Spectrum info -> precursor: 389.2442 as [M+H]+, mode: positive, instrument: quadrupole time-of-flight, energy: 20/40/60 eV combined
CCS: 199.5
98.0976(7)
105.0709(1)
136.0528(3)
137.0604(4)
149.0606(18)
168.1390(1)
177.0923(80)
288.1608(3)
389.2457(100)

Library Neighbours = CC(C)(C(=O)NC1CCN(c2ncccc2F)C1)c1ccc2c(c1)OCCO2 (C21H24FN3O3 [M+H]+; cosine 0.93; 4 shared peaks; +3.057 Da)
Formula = C22H32N2O4
Groups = amide, tertiary amine, benzene ring, piperidine
Smiles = CC(C)(C(=O)NC1CCN(CC2CCOC2)CC1)c1ccc2c(c1)OCCO2
